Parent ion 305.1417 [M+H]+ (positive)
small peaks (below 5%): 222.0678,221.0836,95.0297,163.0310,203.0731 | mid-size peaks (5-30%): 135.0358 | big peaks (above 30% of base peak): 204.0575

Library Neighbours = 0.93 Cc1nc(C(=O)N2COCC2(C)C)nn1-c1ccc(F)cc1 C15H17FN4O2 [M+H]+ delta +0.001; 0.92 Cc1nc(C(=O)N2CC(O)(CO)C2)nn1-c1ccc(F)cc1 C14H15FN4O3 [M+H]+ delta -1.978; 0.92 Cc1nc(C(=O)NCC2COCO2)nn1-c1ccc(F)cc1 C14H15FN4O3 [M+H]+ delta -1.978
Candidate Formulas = C9H23Cl2FN6 (-0.3 ppm), C15H17FN4O2 (+2.9 ppm), C7H22ClFN8S (-5.4 ppm); 34 CHNOPSFCl formulas within 10 ppm
Formula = C15H17FN4O2
Smiles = Cc1nc(C(=O)NC2CCOCC2)nn1-c1ccc(F)cc1
Instrument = Bruker timsTOF Pro 2
Collision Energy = 40 eV
Ccs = 177.5
